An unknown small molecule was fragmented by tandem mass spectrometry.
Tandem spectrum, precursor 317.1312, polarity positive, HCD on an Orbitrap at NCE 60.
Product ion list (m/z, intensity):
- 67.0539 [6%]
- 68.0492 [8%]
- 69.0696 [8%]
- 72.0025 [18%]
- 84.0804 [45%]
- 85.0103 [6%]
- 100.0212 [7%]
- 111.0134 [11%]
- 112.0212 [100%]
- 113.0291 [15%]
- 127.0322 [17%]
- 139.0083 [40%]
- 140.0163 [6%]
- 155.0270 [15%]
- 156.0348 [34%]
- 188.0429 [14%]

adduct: [M+H]+
formula: C17H20N2O2S
groups: amide, benzene ring, thiazole
name: N-cyclopentyl-4-methyl-2-(phenoxymethyl)-1,3-thiazole-5-carboxamide
smiles: Cc1nc(COc2ccccc2)sc1C(=O)NC1CCCC1
